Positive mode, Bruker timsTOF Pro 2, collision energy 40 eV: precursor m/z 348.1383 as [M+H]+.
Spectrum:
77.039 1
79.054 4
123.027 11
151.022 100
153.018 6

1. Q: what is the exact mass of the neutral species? 347.1304
2. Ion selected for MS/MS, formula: C17H22N3O3S+
3. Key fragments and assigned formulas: 151.022 C8H7OS+, 123.027 C7H7S+, 79.054 C6H7+
4. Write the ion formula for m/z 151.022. C8H7OS+
5. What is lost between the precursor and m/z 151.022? C9H15N3O2
6. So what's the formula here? C17H21N3O3S
7. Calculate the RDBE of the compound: 9
8. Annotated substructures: amide; thioether; benzene ring; morpholine
9. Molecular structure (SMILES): CSc1ccc(C(=O)N2CCOCC2c2noc(C(C)C)n2)cc1
10. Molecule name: 4-[4-(methylsulfanyl)benzoyl]-3-[5-(propan-2-yl)-1,2,4-oxadiazol-3-yl]morpholine
